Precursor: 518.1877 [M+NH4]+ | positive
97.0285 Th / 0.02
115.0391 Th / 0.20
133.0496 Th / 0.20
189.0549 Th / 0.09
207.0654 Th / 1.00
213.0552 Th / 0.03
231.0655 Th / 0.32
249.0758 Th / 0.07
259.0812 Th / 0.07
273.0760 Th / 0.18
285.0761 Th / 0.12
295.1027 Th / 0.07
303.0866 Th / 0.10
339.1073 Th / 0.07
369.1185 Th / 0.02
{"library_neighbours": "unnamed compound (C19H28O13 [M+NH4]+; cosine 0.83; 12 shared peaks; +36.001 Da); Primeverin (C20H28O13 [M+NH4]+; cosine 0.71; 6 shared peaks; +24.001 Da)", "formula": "C22H28O13", "class": "Organic oxygen compounds > Organooxygen compounds > Carbohydrates and carbohydrate conjugates", "smiles": "O=C(O)CCc1cc2ccoc2cc1OC1OC(COC2OCC(O)(CO)C2O)C(O)C(O)C1O", "instrument": "Orbitrap ID-X", "collision_energy": "15% (normalized)"}
